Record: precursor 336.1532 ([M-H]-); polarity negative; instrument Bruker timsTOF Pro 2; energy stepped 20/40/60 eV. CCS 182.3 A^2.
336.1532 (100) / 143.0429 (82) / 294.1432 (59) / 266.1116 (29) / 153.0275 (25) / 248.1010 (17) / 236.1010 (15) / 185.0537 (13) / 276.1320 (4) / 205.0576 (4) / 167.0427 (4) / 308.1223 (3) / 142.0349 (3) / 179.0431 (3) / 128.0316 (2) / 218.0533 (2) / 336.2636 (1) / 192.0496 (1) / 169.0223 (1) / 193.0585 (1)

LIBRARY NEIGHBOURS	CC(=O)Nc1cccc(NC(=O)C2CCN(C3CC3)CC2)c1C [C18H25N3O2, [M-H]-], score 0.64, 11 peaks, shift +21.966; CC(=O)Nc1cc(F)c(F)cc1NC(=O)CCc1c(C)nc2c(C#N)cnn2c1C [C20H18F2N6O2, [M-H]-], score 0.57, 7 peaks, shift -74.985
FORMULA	C17H21F2N3O2
SMILES	CC(=O)Nc1cc(F)c(F)cc1NC(=O)C1CCN(C2CC2)CC1
